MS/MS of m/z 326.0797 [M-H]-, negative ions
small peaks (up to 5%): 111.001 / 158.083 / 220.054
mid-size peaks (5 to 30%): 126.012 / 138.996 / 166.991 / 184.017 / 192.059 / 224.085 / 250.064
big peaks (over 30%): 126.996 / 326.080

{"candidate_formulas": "C15H18ClNO5 (-1.1 ppm), C14H18FN3OS2 (-1.7 ppm), C15H14N5O2P (-4.7 ppm), C13H17ClF3NO3 (+6.3 ppm), C7H18ClF3N5O2P (+9.5 ppm); 67 CHNOPSFCl formulas within 10 ppm", "formula": "C15H18ClNO5", "fragments": "250.064 C13H13ClNO2-; 224.085 C12H15ClNO-; 192.059 C11H11ClN-; 184.017 C8H7ClNO2-; 166.991 C8H4ClO2-; 138.996 C7H4ClO-; 126.996 C6H4ClO-", "smiles": "COCC1(C(=O)O)CCN(C(=O)COc2ccc(Cl)cc2)C1", "instrument": "Bruker timsTOF Pro 2", "collision_energy": "20/40/60 eV combined", "ccs": "177.2"}
